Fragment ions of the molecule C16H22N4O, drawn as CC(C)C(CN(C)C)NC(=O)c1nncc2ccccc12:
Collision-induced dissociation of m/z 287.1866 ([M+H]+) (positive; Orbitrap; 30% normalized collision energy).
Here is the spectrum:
tall [30-100%]	242.129; 156.055
medium [5-30%]	287.187; 186.066; 58.065
short [0-5%]	174.066; 157.133; 131.060; 114.127; 69.070
